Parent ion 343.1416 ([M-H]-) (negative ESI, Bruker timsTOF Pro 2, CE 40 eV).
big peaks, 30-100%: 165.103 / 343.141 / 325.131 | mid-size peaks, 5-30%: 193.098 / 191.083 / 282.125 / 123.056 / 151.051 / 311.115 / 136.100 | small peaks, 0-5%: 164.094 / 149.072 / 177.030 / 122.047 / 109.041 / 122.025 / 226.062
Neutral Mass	344.1485
Precursor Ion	C17H19N4O4-
Formula	C17H20N4O4
Rdbe	10
Groups	amide, nitro, benzene ring, pyrimidine
Smiles	Cc1nc(C(C)(C)C)[nH]c(=O)c1C(=O)NCc1cccc([N+](=O)[O-])c1
